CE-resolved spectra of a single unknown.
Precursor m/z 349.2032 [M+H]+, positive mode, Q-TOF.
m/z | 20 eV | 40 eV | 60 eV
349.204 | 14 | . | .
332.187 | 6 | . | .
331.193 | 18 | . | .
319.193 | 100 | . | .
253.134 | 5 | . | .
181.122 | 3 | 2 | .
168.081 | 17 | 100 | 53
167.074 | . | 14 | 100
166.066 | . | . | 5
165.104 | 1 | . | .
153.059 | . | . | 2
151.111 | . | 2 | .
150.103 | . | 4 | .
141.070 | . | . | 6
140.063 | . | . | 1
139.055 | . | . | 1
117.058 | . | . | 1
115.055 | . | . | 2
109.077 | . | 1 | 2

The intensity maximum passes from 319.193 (C20H23N4+) at low energy to 167.074 (C12H9N+) at high energy.
1. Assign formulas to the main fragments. 331.193 C21H23N4+, 319.193 C20H23N4+, 168.081 C12H10N+, 167.074 C12H9N+
2. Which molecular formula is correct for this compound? C21H24N4O
3. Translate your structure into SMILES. c1(-c2cccc(CNC3CCOC3c3cn(C)nc3C)c2)ccccn1
4. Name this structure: (2R,3S)-2-(1,3-dimethyl-1H-pyrazol-4-yl)-N-{[3-(pyridin-2-yl)phenyl]methyl}oxolan-3-amine
